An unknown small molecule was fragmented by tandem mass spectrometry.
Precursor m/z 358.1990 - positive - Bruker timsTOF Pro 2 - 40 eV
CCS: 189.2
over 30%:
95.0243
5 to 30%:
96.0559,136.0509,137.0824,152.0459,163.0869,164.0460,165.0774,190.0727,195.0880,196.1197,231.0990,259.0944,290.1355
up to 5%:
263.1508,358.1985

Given [M+H]+, one obtains M = 358.1990 - 1.0073 = 357.1917 Da.
43 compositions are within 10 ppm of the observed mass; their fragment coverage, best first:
C17H23N7O2 +1.1 ppm, 100%
C14H32NO7P +0.2 ppm, 96%
C15H28N5O3P -3.5 ppm, 96%
In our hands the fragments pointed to C17H23N7O2: +1.1 ppm, RDBE 10.
Interpretation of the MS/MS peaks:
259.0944 C11H11N6O2+, loss of C6H13N
231.0990 C10H11N6O+, loss of C7H13NO
195.0880 C8H11N4O2+, loss of C9H13N3
163.0869 C9H11N2O+, loss of C8H13N5O
137.0824 C6H9N4+, loss of C11H15N3O2
96.0559 C4H6N3+, loss of C13H18N4O2
95.0243 C4H3N2O+, loss of C13H21N5O
Explained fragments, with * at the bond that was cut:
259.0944 *C(=O)C1Cn2c(C)nnc2CN1C(=O)c1ccnn1*
231.0990 *C1Cn2c(C)nnc2CN1C(=O)c1ccnn1*
195.0880 *C(=O)C1Cn2c(C)nnc2CN1C(*)=O
163.0869 *C(=O)c1ccnn1C1CCCC1
Correct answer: CNC(=O)C1Cn2c(C)nnc2CN1C(=O)c1ccnn1C1CCCC1 with formula C17H23N7O2
